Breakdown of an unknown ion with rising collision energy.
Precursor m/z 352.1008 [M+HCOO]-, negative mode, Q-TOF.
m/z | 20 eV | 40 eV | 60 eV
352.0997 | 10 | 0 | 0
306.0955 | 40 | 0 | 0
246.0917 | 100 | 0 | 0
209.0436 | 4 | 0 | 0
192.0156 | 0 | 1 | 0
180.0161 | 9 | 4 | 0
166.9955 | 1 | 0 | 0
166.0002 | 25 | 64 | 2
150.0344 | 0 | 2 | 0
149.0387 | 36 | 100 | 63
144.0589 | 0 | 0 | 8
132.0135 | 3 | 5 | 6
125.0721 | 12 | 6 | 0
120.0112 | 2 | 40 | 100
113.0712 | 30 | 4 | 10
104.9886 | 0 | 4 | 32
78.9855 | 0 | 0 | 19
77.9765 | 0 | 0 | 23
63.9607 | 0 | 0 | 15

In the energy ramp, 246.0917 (C9H16N3O3S-) starts as the base peak and 120.0112 (C3H6NO2S-) ends as it.
Q: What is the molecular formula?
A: C11H21N3O3S2
Q: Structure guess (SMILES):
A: C=C(C)CNC(=O)NCCS(=O)(=O)N1CCSCC1
